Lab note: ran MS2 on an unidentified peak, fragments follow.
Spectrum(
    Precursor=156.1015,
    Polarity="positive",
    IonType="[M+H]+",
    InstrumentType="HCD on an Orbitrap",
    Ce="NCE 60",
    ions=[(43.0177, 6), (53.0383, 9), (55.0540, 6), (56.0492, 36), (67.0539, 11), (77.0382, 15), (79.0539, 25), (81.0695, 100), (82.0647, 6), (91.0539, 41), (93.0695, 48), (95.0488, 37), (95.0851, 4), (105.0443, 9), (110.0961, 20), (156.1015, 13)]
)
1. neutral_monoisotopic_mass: 155.0946
2. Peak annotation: 110.0961 C7H12N+; 95.0488 C6H7O+; 93.0695 C7H9+; 91.0539 C7H7+; 81.0695 C6H9+; 79.0539 C6H7+; 77.0382 C6H5+; 56.0492 C3H6N+
3. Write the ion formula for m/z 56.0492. C3H6N+
4. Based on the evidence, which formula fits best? C8H13NO2
5. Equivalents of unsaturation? 3
6. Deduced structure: O=C(O)C12CCC(CC1)NC2
